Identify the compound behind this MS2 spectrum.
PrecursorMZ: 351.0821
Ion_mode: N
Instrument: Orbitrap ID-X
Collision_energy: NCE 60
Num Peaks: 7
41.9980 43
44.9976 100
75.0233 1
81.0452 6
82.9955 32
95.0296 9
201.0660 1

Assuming [M+HCOO]-, subtracting the adduct gives 351.0821 - 44.9982 = 306.0839 Da for the neutral.
Of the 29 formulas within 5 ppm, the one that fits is C15H15FN2O2S (+0.2 ppm, RDBE 9).
Top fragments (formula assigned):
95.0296 C6H4F-, loss of C10H12N2O4S
82.9955 C4H3S-, loss of C12H13FN2O4
81.0452 C4H5N2-, loss of C12H11FO4S
41.9980 CNO-, loss of C15H16FNO3S; cyanate
Cleaved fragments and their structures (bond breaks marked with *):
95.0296 *c1ccccc1F
82.9955 *c1cccs1
The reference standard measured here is N-(3-{[(2-fluorophenyl)carbonyl]amino}propyl)thiophene-2-carboxamide, C15H15FN2O2S, c1(C(=O)NCCCNC(=O)c2ccccc2F)cccs1.
